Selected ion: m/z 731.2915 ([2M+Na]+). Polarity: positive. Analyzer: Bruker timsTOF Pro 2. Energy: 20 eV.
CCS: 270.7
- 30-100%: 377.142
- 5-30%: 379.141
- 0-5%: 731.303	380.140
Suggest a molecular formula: C19H22N4OS
Which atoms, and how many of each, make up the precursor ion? C38H44N8NaO2S2+
